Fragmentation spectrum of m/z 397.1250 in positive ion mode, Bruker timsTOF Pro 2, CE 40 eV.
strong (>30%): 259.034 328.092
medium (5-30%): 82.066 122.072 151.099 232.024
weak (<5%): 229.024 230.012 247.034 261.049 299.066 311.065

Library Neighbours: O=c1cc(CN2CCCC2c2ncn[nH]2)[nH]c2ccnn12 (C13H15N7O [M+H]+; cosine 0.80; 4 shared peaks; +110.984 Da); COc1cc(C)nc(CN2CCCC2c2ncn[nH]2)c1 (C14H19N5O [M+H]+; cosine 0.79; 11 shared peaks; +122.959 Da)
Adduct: [M+H]+
Neutral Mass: 396.1169
Formula: C19H17FN6OS
Precursor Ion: C19H18FN6OS+
Fragments: 328.092 C17H15FN3OS+, 259.034 C13H8FN2OS+, 229.024 C12H6FN2S+, 82.066 C5H8N+
Groups: tertiary amine, benzene ring, pyrrolidine, thiophene, pyrimidine, aryl fluoride
Smiles: O=c1[nH]c(CN2CCCC2c2ncn[nH]2)nc2cc(-c3ccc(F)cc3)sc12
